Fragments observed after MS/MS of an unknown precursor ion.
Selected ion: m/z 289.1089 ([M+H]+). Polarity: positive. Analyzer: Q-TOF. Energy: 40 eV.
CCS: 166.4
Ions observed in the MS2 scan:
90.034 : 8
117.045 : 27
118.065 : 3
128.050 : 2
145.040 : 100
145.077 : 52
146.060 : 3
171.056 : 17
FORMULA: C17H12N4O
NAME: N-(quinolin-3-yl)-1H-indazole-7-carboxamide
SMILES: O=C(Nc1cnc2ccccc2c1)c1cccc2cn[nH]c12
